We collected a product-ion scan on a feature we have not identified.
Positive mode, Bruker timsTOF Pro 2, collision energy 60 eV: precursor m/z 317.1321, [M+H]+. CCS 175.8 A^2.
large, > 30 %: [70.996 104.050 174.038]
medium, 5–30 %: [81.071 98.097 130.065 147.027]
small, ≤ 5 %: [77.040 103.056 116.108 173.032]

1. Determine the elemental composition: C17H20N2O2S
2. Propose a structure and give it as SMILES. O=C(Cc1csc(-c2ccccc2)n1)N1CCCC(O)CC1
